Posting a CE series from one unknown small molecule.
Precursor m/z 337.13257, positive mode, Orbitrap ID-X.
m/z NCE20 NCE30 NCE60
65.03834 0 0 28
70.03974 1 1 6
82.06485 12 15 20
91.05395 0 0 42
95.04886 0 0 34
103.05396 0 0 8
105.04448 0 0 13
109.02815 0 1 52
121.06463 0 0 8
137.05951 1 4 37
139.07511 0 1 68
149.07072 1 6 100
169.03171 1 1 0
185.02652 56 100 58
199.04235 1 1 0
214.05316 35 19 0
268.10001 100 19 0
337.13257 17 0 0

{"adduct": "[M+H]+", "fragments": "268.10001 C13H18NO3S+; 214.05316 C9H12NO3S+; 185.02652 C8H9O3S+; 105.04448 C6H5N2+; 95.04886 C6H7O+; 91.05395 C7H7+; 82.06485 C5H8N+; 65.03834 C5H5+", "formula": "C15H20N4O3S", "smiles": "CCOc1ccc(S(=O)(=O)N2CCC(n3ccnn3)CC2)cc1"}
